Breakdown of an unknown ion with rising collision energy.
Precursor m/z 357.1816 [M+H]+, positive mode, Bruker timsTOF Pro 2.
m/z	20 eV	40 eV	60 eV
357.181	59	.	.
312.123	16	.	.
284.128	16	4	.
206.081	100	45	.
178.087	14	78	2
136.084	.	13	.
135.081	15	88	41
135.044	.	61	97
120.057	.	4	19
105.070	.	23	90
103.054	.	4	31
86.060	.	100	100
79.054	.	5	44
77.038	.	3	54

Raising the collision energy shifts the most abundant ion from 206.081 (C11H12NO3+) to 86.060 (C4H8NO+).
1. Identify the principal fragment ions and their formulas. 312.123 C18H18NO4+, 284.128 C17H18NO3+, 206.081 C11H12NO3+, 178.087 C10H12NO2+, 135.081 C9H11O+, 135.044 C8H7O2+, 120.057 C8H8O+, 105.070 C8H9+
2. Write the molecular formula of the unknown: C20H24N2O4
3. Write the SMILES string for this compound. COc1ccccc1CCNC(=O)c1ccccc1OCC(=O)N(C)C
